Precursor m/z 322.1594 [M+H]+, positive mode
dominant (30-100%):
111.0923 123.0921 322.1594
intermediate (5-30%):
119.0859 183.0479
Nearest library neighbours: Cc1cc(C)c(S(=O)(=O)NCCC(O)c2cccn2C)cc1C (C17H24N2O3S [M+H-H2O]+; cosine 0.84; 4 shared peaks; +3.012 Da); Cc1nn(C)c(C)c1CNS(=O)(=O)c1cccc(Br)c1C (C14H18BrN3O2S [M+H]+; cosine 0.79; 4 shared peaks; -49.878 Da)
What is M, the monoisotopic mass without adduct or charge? 321.1511
Composition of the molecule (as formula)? C16H23N3O2S
Which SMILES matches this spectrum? Cc1cc(C)c(S(=O)(=O)NCc2c(C)nn(C)c2C)c(C)c1
Instrument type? Bruker timsTOF Pro 2
CE: 20 eV
CCS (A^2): 176.2
